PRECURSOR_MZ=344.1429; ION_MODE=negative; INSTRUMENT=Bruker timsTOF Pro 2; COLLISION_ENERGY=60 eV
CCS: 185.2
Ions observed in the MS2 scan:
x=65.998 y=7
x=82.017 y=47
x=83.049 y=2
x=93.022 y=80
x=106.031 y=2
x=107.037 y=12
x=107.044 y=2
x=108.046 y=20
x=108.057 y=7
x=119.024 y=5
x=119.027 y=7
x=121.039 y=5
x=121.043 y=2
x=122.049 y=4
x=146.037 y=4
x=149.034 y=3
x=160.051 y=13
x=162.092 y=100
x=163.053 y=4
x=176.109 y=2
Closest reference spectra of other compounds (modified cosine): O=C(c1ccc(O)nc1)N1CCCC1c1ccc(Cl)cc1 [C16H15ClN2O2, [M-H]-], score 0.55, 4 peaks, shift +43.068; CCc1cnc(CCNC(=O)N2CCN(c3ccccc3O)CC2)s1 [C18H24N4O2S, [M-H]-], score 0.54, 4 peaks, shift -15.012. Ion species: [M+HCOO]-. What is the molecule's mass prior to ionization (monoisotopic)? 299.1445. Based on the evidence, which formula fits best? C14H19F2N3O2. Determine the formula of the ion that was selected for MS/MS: C15H20F2N3O4-. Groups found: urea, pyridine. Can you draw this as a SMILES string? C1CCCC1Oc1cc(CNC(=O)NCC(F)F)ccn1. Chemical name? 1-{[2-(cyclopentyloxy)pyridin-4-yl]methyl}-3-(2,2-difluoroethyl)urea.
